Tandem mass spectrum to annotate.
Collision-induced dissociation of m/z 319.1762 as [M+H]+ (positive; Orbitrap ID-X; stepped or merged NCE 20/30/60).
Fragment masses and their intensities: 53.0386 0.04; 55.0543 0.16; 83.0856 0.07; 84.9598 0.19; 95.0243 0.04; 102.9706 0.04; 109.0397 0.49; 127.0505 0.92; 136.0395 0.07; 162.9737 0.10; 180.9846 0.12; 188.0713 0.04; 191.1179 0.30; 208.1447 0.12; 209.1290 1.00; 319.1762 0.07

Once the [M+H]+ adduct is accounted for, M = 319.1762 - 1.0073 = 318.1689 Da.
Only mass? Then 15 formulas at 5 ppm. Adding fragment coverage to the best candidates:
C16H22N4O3 -0.8 ppm, 88%
C10H23N8O2P +2.4 ppm, 88%
C9H19FN10O2 +4.0 ppm, 88%
Candidate C16H22N4O3 preferred (-0.8 ppm, RDBE 8); candidates such as C10H23N8O2P achieve the same coverage only with more heteroatom kinds.
How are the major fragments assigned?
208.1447 C11H18N3O+, loss of C5H5NO2
191.1179 C11H15N2O+, loss of C5H8N2O2
127.0505 C5H7N2O2+, loss of C11H16N2O
109.0397 C5H5N2O+, loss of C11H18N2O2
83.0856 C6H11+, loss of C10H12N4O3
55.0543 C4H7+, loss of C12H16N4O3
53.0386 C4H5+, loss of C12H18N4O3
Likely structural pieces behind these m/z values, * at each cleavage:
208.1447 *NC(=O)c1cc(C)n(C2CCCCC2)n1
191.1179 *C(=O)c1cc(C)n(C2CCCCC2)n1
127.0505 *NC1CCC(=O)NC1=O
109.0397 *C(=O)c1cc(C)n(*)n1
These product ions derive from Cc1cc(C(=O)NC2CCC(=O)NC2=O)nn1C1CCCCC1, molecular formula C16H22N4O3.
